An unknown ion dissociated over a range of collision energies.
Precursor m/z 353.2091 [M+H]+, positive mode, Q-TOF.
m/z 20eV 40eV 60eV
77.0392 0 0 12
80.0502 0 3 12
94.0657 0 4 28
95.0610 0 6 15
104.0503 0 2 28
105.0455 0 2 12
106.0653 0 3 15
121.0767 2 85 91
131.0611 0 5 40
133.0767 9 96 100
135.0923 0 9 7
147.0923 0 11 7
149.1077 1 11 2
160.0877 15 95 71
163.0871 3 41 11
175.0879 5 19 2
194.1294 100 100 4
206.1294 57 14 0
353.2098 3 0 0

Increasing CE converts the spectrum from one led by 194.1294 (C10H16N3O+) to one led by 133.0767 (C8H9N2+).
fragments: 206.1294 C11H16N3O+; 194.1294 C10H16N3O+; 175.0879 C10H11N2O+; 163.0871 C9H11N2O+; 160.0877 C9H10N3+; 149.1077 C9H13N2+; 147.0923 C9H11N2+; 133.0767 C8H9N2+
formula: C19H24N6O
smiles: c1(C)cc(C)c(C#N)c(NCC2CCC(=O)N(C)C2c2cnn(C)c2)n1
